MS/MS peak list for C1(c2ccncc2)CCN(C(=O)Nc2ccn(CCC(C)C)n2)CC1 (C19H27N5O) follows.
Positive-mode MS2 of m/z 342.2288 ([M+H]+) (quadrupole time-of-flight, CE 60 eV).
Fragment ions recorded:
163.124 89
146.097 15
144.082 13
134.097 68
132.082 10
130.066 65
120.082 16
119.073 27
118.066 37
117.057 28
110.035 100
106.066 16
92.050 12
91.054 10
82.041 24
80.051 17
Collision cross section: 196.9
